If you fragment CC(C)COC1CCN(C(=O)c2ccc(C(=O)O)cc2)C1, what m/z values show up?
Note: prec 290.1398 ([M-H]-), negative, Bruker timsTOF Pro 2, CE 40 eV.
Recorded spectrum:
134.061 (9), 162.055 (31), 172.077 (6), 173.084 (4), 246.151 (100)
Ion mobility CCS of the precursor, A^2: 185.8
